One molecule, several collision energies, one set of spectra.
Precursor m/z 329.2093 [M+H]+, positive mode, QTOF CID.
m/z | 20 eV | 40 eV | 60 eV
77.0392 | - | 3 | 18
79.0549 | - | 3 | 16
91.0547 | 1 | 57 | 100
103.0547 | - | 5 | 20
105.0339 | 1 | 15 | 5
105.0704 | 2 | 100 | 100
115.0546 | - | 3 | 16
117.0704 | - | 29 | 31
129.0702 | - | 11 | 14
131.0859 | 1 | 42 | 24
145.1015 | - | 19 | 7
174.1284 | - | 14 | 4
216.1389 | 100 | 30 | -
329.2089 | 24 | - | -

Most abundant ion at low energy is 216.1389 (C14H18NO+); at high energy it is 105.0704 (C8H9+).
Q: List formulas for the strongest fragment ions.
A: 216.1389 C14H18NO+, 174.1284 C12H16N+, 145.1015 C11H13+, 131.0859 C10H11+, 129.0702 C10H9+, 117.0704 C9H9+, 115.0546 C9H7+, 105.0704 C8H9+
Q: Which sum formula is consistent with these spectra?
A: C17H24N6O
Q: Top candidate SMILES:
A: Cn1nnc(CNC(=O)N2CCCC(C)(c3ccccc3)CC2)n1
